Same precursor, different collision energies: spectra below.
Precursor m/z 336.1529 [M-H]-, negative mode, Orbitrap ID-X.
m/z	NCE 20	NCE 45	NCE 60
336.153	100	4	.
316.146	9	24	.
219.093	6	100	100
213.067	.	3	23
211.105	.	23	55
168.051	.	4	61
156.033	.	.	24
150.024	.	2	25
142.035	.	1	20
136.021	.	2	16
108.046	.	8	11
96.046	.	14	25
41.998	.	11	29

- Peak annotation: 316.146 C17H19FN3O2-, 213.067 C12H9N2O2-, 211.105 C11H13F2N2-, 168.051 C8H6F2N2-, 150.024 C7H3FN2O-, 142.035 C6H4F2N2-, 136.021 C7H3FNO-, 108.046 C6H6NO-
- Formula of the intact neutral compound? C17H21F2N3O2
- Compound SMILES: O=C1CCCC(C(=O)Nc2cc(F)c(F)cc2N2CCCCC2)N1
